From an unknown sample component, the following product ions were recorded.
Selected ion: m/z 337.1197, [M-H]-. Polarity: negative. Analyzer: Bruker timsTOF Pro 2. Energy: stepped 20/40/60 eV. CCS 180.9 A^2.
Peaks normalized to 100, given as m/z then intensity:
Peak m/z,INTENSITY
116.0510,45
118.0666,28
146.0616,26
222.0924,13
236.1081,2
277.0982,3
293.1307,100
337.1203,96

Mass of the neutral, [M-H]- basis: 337.1197 + 1.0073 = 338.1270 Da
Note: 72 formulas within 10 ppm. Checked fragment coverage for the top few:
C10H20FN6O4P +0.6 ppm, 99%
C19H18N2O4 +0.9 ppm, 100%
C12H18N8O2S -1.1 ppm, 92%
C9H16F2N8O4 +2.1 ppm, 100%
Fragment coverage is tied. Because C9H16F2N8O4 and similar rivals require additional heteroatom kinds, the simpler C19H18N2O4 is chosen (+0.9 ppm; RDBE 12).
Observed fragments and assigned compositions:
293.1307 C18H17N2O2-, loss of carbon dioxide (CO2)
222.0924 C15H12NO-, loss of C4H5NO3
146.0616 C9H8NO-, loss of C10H9NO3
118.0666 C8H8N-, loss of C11H9NO4
116.0510 C8H6N-, loss of C11H11NO4
Bond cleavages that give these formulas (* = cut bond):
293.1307 *c1ccc2c(c1)CCN2C(=O)c1ccc(CNC(C)=O)cc1
222.0924 *c1ccc(C(=O)N2CCc3cc(*)ccc32)cc1
146.0616 *c1ccc(CNC(C)=O)cc1
118.0666 *c1ccc2c(c1)CCN2*
Hence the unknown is CC(=O)NCc1ccc(C(=O)N2CCc3cc(C(=O)O)ccc32)cc1, corresponding to C19H18N2O4.
